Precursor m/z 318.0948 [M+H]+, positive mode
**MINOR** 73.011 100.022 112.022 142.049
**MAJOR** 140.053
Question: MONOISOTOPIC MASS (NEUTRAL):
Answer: 317.0868
Question: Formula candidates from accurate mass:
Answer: C12H19N3O3S2 (+2.3 ppm), C8H18F2N5O2PS (-3.7 ppm), C11H16ClN5O4 (-4.9 ppm), C7H20ClN7OS2 (+5.0 ppm), C10H10F3N7O2 (+8.6 ppm); 56 CHNOPSFCl formulas within 10 ppm
Question: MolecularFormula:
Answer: C12H19N3O3S2
Question: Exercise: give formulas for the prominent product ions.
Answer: 140.053 C7H10NS+, 73.011 C3H5S+
Question: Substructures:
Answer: sulfone, urea, thiazole
Question: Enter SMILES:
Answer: CC(C)(NC(=O)N1CCS(=O)(=O)CC1)c1nc(C)cs1
Question: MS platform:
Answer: Bruker timsTOF Pro 2
Question: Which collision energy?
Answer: 40 eV
Question: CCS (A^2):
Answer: 166.1
